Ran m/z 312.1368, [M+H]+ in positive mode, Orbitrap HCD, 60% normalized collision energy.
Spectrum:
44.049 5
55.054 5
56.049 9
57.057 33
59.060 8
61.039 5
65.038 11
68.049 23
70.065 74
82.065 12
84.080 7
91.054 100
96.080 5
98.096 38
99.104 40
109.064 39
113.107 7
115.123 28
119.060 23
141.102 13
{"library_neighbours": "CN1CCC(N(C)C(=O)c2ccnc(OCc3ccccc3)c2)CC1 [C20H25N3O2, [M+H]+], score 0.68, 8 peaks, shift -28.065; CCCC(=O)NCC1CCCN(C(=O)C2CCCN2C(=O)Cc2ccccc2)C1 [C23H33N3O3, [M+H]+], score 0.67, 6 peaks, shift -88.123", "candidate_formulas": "C17H17F4N (-0.6 ppm), C12H23FNO5P (-0.8 ppm), C14H21N3O3S (-2.7 ppm); 16 CHNOPSFCl formulas within 5 ppm", "formula": "C14H21N3O3S", "fragments": "99.104 C6H13N+; 91.054 C7H7+; 70.065 C4H8N+", "rdbe": "6", "groups": "sulfonamide; urea; benzene ring", "name": "tolazamide", "smiles": "Cc1ccc(S(=O)(=O)NC(=O)NN2CCCCCC2)cc1"}
